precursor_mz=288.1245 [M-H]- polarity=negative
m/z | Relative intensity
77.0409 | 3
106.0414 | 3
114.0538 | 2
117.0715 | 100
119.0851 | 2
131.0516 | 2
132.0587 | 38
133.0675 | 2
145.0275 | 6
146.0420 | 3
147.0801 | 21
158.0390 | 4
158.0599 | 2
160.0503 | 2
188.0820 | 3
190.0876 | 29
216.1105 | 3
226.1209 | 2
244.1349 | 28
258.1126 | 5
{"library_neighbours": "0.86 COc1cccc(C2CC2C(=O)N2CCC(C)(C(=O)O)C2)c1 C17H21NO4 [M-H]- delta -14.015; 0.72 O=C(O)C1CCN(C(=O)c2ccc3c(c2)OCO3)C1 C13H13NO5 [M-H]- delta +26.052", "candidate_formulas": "C16H19NO4 (+1.3 ppm), C13H20FNO5 (-2.7 ppm), C10H21F2NO6 (-6.6 ppm); 22 CHNOPSFCl formulas within 10 ppm", "formula": "C16H19NO4", "smiles": "COc1cccc(C2CC2C(=O)N2CCC(C(=O)O)C2)c1", "instrument": "Bruker timsTOF Pro 2", "collision_energy": "40 eV", "ccs": "168.9"}
